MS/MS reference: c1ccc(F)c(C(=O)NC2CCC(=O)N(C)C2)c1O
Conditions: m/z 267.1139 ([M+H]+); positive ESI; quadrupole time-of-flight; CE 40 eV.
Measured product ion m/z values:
strong (>30%): 139.020 [C7H4FO2+]
medium (5-30%): 112.076 [C6H10NO+] 98.060 [C5H8NO+] 83.030 [C5H4F+] 129.103 [C6H13N2O+]
weak (<5%): 111.025 [C6H4FO+] 84.081 [C5H10N+]
Ion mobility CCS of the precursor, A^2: 160.5
